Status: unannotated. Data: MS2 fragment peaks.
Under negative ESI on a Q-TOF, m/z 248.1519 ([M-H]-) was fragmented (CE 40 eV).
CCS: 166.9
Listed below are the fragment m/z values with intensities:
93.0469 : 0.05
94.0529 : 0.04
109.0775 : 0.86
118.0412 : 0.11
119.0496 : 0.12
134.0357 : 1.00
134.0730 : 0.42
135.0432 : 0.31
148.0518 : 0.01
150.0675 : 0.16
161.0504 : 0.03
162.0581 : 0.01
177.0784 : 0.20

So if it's [M-H]-, the molecule itself is 248.1519 + 1.0073 = 249.1592 Da.
My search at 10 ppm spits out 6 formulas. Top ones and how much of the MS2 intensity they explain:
C12H19N5O +0.9 ppm, 99%
C12H27NS2 +2.7 ppm, 6%
C9H20FN5O2 -3.7 ppm, 28%
C10H24N3O2P -5.8 ppm, 36%
C11H24ClN3O -6.5 ppm, 9%
Highest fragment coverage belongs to C12H19N5O, which deviates by +0.9 ppm and has RDBE 6.
Going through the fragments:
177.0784 C8H9N4O-, loss of C4H9N
109.0775 C6H9N2-, loss of C6H9N3O
94.0529 C5H6N2-, loss of C7H12N3O
93.0469 C5H5N2-, loss of C7H13N3O
Each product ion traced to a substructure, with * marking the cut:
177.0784 *c1noc(-c2cc(C(C)C)[nH]n2)n1
109.0775 *c1cc(C(C)C)[nH]n1
Answer: C12H19N5O, CC(C)c1cc(-c2nc(C(N)C(C)C)no2)n[nH]1
